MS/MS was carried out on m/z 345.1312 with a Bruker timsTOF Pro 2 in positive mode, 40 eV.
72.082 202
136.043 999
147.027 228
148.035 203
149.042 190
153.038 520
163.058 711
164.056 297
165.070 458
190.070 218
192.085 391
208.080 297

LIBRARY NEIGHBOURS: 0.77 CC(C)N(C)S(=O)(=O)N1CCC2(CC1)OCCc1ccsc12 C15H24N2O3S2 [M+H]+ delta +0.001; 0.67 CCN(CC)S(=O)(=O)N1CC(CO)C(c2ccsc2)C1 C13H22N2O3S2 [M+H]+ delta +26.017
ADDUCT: [M+H]+
CANDIDATE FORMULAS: C15H24N2O3S2 (+3.2 ppm), C12H20ClF3N4O2 (+3.6 ppm), C9H21ClN6O6 (+8.2 ppm), C12H17F5N4O2 (-9.4 ppm); 76 CHNOPSFCl formulas within 10 ppm
FORMULA: C15H24N2O3S2
FRAGMENTS: 208.080 C11H14NOS+; 192.085 C11H14NS+; 163.058 C10H11S+; 153.038 C8H9OS+; 136.043 C4H10NO2S+
SMILES: CCN(CC)S(=O)(=O)N1CCC2(CC1)OCCc1ccsc12
